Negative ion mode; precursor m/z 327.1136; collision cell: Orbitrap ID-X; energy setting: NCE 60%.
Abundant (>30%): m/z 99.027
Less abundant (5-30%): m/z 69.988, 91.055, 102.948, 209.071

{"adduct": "[M-H]-", "neutral_mass": "328.1212", "candidate_formulas": "C21H16N2O2 (-0.9 ppm), C12H18FN6O2P (-1.3 ppm), C15H22Cl2N4 (-3.9 ppm), C18H17FN2O3 (-4.4 ppm); 31 CHNOPSFCl formulas within 5 ppm", "formula": "C21H16N2O2", "smiles": "O=C(Cc1ccccc1)Nc1cccc(-c2nc3ccccc3o2)c1"}
